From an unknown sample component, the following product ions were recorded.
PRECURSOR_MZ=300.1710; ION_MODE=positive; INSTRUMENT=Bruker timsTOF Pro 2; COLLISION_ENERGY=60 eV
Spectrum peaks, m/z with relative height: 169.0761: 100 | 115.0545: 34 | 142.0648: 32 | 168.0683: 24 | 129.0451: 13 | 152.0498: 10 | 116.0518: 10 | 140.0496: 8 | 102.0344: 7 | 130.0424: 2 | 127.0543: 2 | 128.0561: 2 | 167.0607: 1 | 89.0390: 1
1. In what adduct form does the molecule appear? [M+H]+
2. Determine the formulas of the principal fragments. 169.0761 C11H9N2+; 168.0683 C11H8N2+; 152.0498 C11H6N+; 142.0648 C10H8N+; 129.0451 C8H5N2+
3. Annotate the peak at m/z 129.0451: C8H5N2+
4. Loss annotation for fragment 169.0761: C6H13NO2
5. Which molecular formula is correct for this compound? C17H21N3O2
6. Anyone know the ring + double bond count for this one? 9
7. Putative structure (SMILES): COC1CC(C(=O)N2CCCC2)N(c2ccc(C#N)cc2)C1
